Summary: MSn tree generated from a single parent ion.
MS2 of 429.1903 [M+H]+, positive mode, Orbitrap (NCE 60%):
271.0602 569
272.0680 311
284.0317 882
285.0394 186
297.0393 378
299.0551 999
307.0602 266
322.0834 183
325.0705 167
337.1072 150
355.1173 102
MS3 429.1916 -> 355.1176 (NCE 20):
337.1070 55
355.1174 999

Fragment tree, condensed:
C24H29O7+ -(C4H10O)-> C20H19O6+
1. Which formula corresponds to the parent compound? C24H28O7
2. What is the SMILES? c12c(CCC(C)(C)O)c(OC)c(O)cc1oc1cc(O)c(CC=C(C)C)c(O)c1c2=O
3. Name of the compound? Garcinone d
4. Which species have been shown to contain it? Garcinia mangostana, Garcinia morella, Garcinia dulcis and 1 more
